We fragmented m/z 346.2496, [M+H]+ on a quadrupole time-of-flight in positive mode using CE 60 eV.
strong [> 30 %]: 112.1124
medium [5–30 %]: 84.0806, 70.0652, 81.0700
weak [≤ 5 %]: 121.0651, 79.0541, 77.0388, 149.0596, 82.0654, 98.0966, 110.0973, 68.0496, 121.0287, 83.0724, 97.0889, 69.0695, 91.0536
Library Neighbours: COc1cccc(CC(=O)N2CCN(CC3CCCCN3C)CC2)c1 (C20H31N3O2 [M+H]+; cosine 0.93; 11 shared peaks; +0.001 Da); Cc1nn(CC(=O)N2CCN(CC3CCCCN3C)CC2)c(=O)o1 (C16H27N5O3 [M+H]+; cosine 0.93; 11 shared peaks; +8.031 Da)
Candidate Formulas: C20H31N3O2 (+2.0 ppm), C10H29F2N9O2 (+3.2 ppm), C19H36ClNO2 (-3.3 ppm), C13H28FN9O (+6.5 ppm), C15H29F2N7 (-8.5 ppm); 15 CHNOPSFCl formulas within 10 ppm
Formula: C20H31N3O2
Precursor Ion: C20H32N3O2+
Smiles: C1CN(C(=O)c2cccc(OCC)c2)CCN1CC1CCCCN1C
